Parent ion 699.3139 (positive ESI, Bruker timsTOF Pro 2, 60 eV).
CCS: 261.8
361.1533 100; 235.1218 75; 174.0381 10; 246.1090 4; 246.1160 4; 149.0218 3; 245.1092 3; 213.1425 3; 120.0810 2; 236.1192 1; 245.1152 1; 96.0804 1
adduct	[2M+Na]+
neutral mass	338.1630
formula	C20H22N2O3
smiles	Cc1ccccc1CN(Cc1ccccn1)C(=O)C1CC(C(=O)O)C1
